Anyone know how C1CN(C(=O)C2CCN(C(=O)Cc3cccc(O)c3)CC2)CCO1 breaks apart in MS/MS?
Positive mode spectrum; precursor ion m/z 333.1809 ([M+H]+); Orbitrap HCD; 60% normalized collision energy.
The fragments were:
strong (>30%): 112.0753 [C6H10NO+] 107.0488 [C7H7O+] 84.0804 [C5H10N+]
medium (5-30%): 88.0753 [C4H10NO+] 56.0492 [C3H6N+] 94.0648 [C6H8N+] 95.0488 [C6H7O+] 55.0540 [C4H7+] 79.0539 [C6H7+]
weak (<5%): 71.0852 [C5H11+] 148.0753 [C9H10NO+] 68.0492 [C4H6N+] 70.0648 [C4H8N+] 44.0493 [C2H6N+] 67.0539 [C5H7+]
